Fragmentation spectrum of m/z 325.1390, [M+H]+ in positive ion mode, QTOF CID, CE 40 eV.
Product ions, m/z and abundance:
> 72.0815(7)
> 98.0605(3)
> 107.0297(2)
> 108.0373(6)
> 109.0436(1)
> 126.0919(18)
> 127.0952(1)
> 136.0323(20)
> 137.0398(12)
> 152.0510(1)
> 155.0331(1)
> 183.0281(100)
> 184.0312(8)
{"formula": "C16H21FN2O2S", "smiles": "CSCc1cc(C(=O)NCCC(=O)N2CCCC2)ccc1F"}
